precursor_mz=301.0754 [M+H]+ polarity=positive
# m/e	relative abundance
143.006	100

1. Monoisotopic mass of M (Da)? 300.0677
2. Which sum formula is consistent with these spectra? C13H14ClFN2O3
3. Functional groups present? carboxylic acid; lactam; tertiary amine; benzene ring; piperazine; aryl fluoride; aryl chloride
4. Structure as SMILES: O=C(O)CC1C(=O)NCCN1Cc1c(F)cccc1Cl
5. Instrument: Orbitrap ID-X
6. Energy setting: NCE 60%
